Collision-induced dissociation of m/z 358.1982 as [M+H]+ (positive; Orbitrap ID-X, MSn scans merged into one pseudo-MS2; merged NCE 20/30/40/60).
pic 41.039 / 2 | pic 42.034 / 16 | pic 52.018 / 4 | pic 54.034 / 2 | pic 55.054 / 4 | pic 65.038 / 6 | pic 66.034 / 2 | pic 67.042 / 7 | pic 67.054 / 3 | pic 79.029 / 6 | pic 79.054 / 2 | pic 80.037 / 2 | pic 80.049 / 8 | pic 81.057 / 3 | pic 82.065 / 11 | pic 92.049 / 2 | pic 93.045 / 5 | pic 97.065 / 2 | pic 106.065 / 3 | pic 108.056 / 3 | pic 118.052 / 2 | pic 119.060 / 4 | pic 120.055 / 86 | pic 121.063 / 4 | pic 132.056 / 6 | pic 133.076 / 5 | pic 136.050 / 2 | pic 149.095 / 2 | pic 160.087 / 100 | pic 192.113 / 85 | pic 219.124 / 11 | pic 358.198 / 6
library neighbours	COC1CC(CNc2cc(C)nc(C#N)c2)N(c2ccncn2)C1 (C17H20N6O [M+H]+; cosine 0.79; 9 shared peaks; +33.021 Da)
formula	C17H23N7O2
smiles	COC1CC(CNC(=O)c2cn(CC3CC3)nn2)N(c2ccncn2)C1
